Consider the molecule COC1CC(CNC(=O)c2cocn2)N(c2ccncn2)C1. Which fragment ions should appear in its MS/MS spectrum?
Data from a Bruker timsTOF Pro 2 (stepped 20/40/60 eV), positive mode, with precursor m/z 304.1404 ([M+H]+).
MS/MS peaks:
82.066:2[C5H8N+] 96.009:10[C4H2NO2+] 108.057:3[C5H6N3+] 120.057:15[C6H6N3+] 133.075:2[C8H9N2+] 137.059:3 152.083:5[C7H10N3O+] 160.088:21[C9H10N3+] 177.067:3[C9H9N2O2+] 192.114:13[C10H14N3O+] 272.116:4[C13H14N5O2+] 304.141:100[C14H18N5O3+]
Ion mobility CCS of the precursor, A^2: 164.3
